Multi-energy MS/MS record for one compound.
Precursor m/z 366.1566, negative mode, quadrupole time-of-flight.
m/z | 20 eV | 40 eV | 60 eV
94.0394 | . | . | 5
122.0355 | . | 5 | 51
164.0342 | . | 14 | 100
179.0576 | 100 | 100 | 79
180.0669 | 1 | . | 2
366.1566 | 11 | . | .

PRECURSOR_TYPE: [M-H]-
Which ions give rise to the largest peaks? 179.0576 C7H7N4O2-
Suggest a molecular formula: C19H21N5O3
Please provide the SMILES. c1cccc2c1CCC2NC(=O)CCn1cnc2c1c(=O)n(C)c(=O)n2C
Identify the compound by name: N-(2,3-dihydro-1H-inden-1-yl)-3-(1,3-dimethyl-2,6-dioxo-2,3,6,7-tetrahydro-1H-purin-7-yl)propanamide
